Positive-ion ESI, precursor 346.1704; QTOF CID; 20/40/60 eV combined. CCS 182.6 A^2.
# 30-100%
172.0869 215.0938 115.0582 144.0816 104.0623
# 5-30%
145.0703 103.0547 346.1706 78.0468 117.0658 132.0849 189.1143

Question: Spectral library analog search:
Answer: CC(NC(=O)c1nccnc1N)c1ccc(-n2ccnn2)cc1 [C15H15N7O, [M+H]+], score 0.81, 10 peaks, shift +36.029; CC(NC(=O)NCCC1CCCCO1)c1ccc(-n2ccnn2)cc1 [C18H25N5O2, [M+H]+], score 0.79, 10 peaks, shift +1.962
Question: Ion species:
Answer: [M+H]+
Question: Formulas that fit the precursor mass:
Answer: C14H30ClFNO3P (-1.3 ppm), C17H23N5OS (+2.3 ppm), C19H24ClN3O (+6.8 ppm), C14H27N5OS2 (-7.5 ppm), C13H25F2NO7 (+9.3 ppm); 45 CHNOPSFCl formulas within 10 ppm
Question: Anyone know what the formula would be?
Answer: C17H23N5OS
Question: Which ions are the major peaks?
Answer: 215.0938 C11H11N4O+, 172.0869 C10H10N3+, 115.0582 C6H11S+, 104.0623 C8H8+, 103.0547 C8H7+
Question: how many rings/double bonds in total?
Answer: 9
Question: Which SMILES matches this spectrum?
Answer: CSC1(CNC(=O)NC(C)c2ccc(-n3ccnn3)cc2)CCC1
Question: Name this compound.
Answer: 3-{[1-(methylsulfanyl)cyclobutyl]methyl}-1-{1-[4-(1H-1,2,3-triazol-1-yl)phenyl]ethyl}urea
